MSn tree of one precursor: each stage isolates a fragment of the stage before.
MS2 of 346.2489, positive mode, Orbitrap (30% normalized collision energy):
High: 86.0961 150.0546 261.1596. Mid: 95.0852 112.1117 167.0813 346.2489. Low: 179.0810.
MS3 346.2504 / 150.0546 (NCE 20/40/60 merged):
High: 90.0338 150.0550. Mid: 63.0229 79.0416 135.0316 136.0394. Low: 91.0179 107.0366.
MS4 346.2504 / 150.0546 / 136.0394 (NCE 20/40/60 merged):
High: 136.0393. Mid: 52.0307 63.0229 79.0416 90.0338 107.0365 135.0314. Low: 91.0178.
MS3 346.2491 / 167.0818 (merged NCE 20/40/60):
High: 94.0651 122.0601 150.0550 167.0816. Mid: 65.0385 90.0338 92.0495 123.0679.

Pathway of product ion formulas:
C20H32N3O2+, minus C12H24N2 gives C8H8NO2+, minus CH2 gives C7H6NO2+
C20H32N3O2+, minus C12H21N gives C8H11N2O2+
Adduct: [M+H]+
Formula: C20H31N3O2
Smiles: COc1ccc(CC(=O)NCC2(N3CCCCC3)CCCCC2)nc1
